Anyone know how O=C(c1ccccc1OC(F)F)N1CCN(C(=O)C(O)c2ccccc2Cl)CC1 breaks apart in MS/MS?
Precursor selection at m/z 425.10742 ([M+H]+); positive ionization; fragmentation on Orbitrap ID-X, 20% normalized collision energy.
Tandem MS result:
171.02544 / 24 (C8H5F2O2+); 209.08415 / 5 (C11H14ClN2+); 235.08809 / 2; 255.09428 / 7 (C12H13F2N2O2+); 379.10184 / 100 (C19H18ClF2N2O2+); 407.09677 / 13 (C20H18ClF2N2O3+)
